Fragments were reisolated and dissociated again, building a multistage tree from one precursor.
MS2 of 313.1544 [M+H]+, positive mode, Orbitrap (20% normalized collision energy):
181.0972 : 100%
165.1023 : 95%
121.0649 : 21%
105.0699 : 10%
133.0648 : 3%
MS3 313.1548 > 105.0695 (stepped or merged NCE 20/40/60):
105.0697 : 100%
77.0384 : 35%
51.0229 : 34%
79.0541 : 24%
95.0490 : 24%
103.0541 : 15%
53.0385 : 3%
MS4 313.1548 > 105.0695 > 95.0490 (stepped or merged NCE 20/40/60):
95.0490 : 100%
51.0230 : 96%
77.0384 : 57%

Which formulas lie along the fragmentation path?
C18H21N2O3+ -(C10H12N2O3)-> C8H9+
Formula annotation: C18H20N2O3
What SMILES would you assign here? COc1ccc(CC(=O)NNC(=O)CCc2ccccc2)cc1
